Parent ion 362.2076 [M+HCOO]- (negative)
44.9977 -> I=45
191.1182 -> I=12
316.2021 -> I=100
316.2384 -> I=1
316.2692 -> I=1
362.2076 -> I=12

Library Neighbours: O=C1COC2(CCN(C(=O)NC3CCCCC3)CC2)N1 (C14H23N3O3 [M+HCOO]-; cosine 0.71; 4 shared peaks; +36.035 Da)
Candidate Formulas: C13H28ClN7 (-0.2 ppm), C13H27F4N3O (+1.2 ppm), C11H24FN9O (+1.9 ppm), C18H27N3O2 (-2.9 ppm); 6 CHNOPSFCl formulas within 5 ppm
Formula: C18H27N3O2
Fragments: 316.2021 C18H26N3O2-, 191.1182 C11H15N2O-
Smiles: CCCCNC(=O)c1cccc(NC(=O)NC2CCCCC2)c1
Instrument: Orbitrap ID-X
Collision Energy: NCE 15
